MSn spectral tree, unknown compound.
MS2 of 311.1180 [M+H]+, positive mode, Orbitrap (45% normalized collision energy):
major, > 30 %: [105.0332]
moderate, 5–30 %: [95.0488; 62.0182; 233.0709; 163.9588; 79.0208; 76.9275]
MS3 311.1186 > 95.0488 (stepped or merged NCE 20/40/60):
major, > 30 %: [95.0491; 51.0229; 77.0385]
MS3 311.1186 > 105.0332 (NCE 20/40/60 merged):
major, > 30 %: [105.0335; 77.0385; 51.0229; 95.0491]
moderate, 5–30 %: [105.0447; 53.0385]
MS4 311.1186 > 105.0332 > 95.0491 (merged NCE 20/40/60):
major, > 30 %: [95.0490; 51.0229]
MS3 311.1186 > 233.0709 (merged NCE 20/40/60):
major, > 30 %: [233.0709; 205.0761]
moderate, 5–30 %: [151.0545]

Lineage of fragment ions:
C21H15N2O+ -(C14H10N2)-> C7H5O+
C21H15N2O+ -(C6H6)-> C15H9N2O+
What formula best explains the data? C21H14N2O. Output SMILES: Cc1c(C#N)c2c3ccccc3ccn2c1C(=O)c1ccccc1.
